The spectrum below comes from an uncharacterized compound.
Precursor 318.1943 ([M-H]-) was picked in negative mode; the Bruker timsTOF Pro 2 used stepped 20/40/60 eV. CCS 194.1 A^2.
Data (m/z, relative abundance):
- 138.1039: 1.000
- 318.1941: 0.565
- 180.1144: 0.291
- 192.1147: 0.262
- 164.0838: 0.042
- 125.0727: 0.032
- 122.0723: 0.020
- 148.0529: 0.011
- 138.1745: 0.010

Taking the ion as [M-H]-, the neutral mass is 318.1943 + 1.0073 = 319.2016 Da.
Taking C16H25N5O2 from the 11 candidates at 10 ppm (+2.4 ppm error, RDBE 7).
Explaining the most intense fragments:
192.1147 C10H14N3O-, loss of C6H10N2O
180.1144 C9H14N3O-, loss of C7H10N2O
164.0838 C8H10N3O-, loss of C8H14N2O
138.1039 C7H12N3-, loss of C9H12N2O2
125.0727 C6H9N2O-, loss of C10H15N3O
Identified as CCCc1noc(CCCC(=O)Nc2cc(C(C)(C)C)n[nH]2)n1 (molecular formula C16H25N5O2).
